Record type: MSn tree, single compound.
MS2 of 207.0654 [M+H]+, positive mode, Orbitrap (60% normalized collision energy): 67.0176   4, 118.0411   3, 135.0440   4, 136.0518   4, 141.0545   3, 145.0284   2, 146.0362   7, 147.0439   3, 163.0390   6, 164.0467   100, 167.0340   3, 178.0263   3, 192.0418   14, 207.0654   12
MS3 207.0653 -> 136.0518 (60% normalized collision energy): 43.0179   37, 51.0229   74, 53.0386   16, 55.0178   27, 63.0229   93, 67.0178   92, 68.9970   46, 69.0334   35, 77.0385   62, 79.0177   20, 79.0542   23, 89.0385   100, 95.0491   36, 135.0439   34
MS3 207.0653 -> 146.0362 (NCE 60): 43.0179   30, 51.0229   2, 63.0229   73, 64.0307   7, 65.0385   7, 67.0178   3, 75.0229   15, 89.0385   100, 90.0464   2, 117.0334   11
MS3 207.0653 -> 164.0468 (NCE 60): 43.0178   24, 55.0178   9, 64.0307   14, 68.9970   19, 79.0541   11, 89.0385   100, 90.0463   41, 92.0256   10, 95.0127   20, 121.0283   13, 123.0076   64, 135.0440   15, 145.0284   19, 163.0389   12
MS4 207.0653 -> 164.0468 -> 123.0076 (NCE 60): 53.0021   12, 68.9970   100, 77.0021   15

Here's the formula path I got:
C11H11O4+ -(C2H5O2)-> C9H6O2+
C11H11O4+ -(C2H3O)-> C9H8O3+ -(C3H5)-> C6H3O3+
{"formula": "C11H10O4", "np_class": "Polyketides / Chromanes", "smiles": "c1c(OC)cc2oc(C)cc(=O)c2c1O", "name": "Eugenin"}
